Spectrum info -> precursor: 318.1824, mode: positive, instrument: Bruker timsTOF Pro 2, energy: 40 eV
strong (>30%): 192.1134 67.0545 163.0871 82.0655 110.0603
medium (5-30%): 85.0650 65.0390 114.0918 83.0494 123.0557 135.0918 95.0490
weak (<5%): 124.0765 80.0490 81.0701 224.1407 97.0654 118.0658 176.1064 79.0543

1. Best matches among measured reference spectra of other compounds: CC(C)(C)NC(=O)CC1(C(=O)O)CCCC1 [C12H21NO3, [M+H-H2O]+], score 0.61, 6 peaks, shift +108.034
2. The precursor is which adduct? [M+H]+
3. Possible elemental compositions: C12H26F3N3OS (+0.8 ppm), C9H25ClFN7O2 (+2.8 ppm), C17H23N3O3 (+3.7 ppm), C15H20FN7 (-4.1 ppm); 24 CHNOPSFCl formulas within 10 ppm
4. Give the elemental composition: C17H23N3O3
5. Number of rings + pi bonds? 8
6. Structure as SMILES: COC1(c2nc(C3CC3)no2)CCN(C(=O)C2CC=CC2)CC1
